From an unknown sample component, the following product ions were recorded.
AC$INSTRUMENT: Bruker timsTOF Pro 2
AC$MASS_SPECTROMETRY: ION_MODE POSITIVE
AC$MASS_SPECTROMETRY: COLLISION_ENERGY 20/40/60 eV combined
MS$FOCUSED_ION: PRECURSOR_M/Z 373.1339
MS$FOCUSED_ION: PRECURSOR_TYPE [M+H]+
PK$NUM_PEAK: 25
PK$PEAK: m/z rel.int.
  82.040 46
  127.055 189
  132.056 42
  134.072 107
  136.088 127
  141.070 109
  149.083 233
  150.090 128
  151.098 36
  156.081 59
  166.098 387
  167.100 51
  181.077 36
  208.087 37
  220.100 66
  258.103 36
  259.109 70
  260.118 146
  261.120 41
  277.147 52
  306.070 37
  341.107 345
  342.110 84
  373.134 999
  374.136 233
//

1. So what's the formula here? C18H20N4O3S
2. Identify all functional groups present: methoxy, sulfonamide, benzene ring
3. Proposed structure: COCc1nc2n(n1)CCCC2NS(=O)(=O)c1cccc2ccccc12
